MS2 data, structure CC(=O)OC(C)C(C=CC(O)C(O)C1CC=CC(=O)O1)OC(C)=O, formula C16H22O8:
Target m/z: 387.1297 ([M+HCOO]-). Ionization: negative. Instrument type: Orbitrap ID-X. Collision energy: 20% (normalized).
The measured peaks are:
- ++ (5–30 %): 83.0499 [C5H7O-]
- +++ (> 30 %): 44.9978 [CHO2-]	65.0393 [C5H5-]	127.0398 [C6H7O3-]
